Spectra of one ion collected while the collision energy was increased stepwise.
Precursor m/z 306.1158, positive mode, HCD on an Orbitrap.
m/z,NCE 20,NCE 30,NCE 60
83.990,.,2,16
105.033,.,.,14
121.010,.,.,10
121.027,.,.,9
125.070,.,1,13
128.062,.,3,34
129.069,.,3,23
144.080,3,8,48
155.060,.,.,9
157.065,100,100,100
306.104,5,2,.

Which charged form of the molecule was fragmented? [M+H]+
Suggest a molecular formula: C16H19NO3S
Write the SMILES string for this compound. CSCCC(NCc1ccc(-c2ccccc2)o1)C(=O)O
